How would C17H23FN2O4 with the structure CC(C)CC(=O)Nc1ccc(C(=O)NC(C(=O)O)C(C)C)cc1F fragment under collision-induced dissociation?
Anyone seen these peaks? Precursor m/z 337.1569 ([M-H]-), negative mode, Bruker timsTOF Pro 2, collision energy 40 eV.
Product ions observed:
m/z|int
118.030|34
131.037|99
158.061|188
174.092|999
CCS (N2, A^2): 193.8
